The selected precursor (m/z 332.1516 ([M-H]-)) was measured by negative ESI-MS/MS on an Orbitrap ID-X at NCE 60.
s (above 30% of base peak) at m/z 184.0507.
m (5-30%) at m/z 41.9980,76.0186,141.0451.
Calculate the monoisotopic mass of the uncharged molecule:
333.1590
From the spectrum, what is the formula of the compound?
C19H19N5O
m/z 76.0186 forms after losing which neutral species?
C14H16N4O
Elucidated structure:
c1cc(-c2cccc(NC(=O)c3ccc(N4CCCC4)nc3)c2)[nH]n1
